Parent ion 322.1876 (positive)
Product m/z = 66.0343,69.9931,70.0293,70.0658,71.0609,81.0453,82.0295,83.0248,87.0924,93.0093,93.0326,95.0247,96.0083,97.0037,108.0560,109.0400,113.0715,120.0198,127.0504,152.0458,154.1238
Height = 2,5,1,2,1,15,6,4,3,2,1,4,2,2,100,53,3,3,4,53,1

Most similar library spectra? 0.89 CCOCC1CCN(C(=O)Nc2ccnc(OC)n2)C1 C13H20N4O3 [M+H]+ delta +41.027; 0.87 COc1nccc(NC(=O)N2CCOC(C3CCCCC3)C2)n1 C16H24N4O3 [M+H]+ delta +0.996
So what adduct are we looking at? [M+H]+
Candidate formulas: C15H23N5O3 (+0.7 ppm), C15H31NO2S2 (+2.2 ppm), C10H24ClN9O (+3.4 ppm), C15H28FNO3S (+9.1 ppm); 16 CHNOPSFCl formulas within 10 ppm
Provide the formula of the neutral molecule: C15H23N5O3
Structure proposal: COc1nccc(NC(=O)N2CCN(C(=O)C(C)(C)C)CC2)n1
What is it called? 4-(2,2-dimethylpropanoyl)-N-(2-methoxypyrimidin-4-yl)piperazine-1-carboxamide
Instrument: Bruker timsTOF Pro 2
Collision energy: 60 eV
CCS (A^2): 178.9
